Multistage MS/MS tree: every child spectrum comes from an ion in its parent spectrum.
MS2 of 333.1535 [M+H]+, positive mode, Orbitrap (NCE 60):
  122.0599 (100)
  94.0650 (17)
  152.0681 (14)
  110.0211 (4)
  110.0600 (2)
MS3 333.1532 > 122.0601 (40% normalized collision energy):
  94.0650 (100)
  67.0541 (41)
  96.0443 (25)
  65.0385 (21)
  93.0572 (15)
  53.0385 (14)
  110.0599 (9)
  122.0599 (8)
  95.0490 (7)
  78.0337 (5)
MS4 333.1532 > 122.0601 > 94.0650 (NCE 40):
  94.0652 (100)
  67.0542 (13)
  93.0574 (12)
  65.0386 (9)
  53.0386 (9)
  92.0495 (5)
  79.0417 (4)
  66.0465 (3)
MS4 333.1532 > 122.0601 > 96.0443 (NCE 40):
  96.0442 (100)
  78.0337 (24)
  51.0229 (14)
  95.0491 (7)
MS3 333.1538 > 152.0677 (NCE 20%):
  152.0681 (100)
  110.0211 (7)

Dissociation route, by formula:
C14H20F3N4O2+ -(C7H12F3N3O)-> C7H8NO+ -(CO)-> C6H8N+
C14H20F3N4O2+ -(C7H12F3N3O)-> C7H8NO+ -(C2H2)-> C5H6NO+
C14H20F3N4O2+ -(C8H11N3O2)-> C6H9F3N+
Question: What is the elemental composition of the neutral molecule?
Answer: C14H19F3N4O2
Question: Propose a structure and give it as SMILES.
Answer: Cc1c[nH]c(=O)c(CNC(=O)NC2CCN(CC(F)(F)F)C2)c1
